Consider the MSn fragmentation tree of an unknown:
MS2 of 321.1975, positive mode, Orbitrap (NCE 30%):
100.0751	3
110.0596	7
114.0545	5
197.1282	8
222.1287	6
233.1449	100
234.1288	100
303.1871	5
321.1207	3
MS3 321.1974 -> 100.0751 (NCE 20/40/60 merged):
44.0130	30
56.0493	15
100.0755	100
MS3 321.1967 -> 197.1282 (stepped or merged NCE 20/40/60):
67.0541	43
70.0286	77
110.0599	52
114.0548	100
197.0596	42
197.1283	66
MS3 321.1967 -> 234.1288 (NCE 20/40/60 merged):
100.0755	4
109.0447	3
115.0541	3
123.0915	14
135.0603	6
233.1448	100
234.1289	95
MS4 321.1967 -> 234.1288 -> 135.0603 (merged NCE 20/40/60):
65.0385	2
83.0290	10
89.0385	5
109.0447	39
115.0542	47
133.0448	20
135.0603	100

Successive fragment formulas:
C18H26FN2O2+ -(C13H16FNO)-> C5H10NO+
C18H26FN2O2+ -(C8H9F)-> C10H17N2O2+
C18H26FN2O2+ -(C4H9NO)-> C14H17FNO+ -(C5H9NO)-> C9H8F+
ADDUCT: [M+H]+
FORMULA: C18H25FN2O2
SMILES: CC(C)C(=O)NCC(Cc1cccc(F)c1)N1CCCCC1=O
